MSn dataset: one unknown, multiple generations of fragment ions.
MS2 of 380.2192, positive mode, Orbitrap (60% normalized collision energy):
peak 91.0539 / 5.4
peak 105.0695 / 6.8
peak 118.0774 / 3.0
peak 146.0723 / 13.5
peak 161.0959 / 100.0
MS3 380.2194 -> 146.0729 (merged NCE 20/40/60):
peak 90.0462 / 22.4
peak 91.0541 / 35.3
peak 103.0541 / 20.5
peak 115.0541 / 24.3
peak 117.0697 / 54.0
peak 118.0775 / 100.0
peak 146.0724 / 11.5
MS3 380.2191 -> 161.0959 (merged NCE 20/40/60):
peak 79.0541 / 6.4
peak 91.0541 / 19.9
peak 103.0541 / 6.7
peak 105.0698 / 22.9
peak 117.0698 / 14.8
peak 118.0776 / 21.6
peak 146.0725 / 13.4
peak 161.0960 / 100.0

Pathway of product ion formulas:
C20H26N7O+ -(C10H16N7)-> C10H10O+
C20H26N7O+ -(C9H13N7)-> C11H13O+
1. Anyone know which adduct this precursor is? [M+H]+
2. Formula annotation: C20H25N7O
3. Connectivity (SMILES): Cn1nnc2c(N3CCN(C(=O)c4ccc(C(C)(C)C)cc4)CC3)ncnc21
